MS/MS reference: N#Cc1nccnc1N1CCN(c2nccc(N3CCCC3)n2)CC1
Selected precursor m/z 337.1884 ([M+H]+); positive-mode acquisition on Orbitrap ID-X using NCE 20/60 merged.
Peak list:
[93.0446, 3]
[120.0555, 4] [C6H6N3+]
[131.0602, 4] [C8H7N2+]
[147.0664, 29] [C7H7N4+]
[149.0820, 4] [C7H9N4+]
[166.0974, 4]
[189.1134, 3] [C10H13N4+]
[191.1290, 70] [C10H15N4+]
[217.1448, 4] [C12H17N4+]
[337.1883, 100] [C17H21N8+]
